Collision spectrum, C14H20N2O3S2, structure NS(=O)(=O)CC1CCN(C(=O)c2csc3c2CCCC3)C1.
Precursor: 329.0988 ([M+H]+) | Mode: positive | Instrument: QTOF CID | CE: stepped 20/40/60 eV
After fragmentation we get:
M/Z | rel. int. | annotation
----- | ----- | -----
97.011 | 5 | C5H5S+
103.055 | 5 | 
135.028 | 2 | C8H7S+
137.043 | 10 | C8H9S+
148.043 | 3 | C5H10NO2S+
165.038 | 100 | C9H9OS+
191.049 | 5 | 
329.099 | 63 | C14H21N2O3S2+
CCS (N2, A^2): 171.7
